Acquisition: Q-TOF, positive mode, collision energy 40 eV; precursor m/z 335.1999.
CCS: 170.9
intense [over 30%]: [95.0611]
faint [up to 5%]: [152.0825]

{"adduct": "[M+H]+", "candidate_formulas": "C18H26F4O (+1.9 ppm), C16H23FN6O (+2.7 ppm), C17H28F2O4 (-8.8 ppm); 27 CHNOPSFCl formulas within 10 ppm", "formula": "C16H23FN6O", "smiles": "CN(CC1CC(F)CN1Cc1cnn(C)c1)c1nccc(CO)n1"}
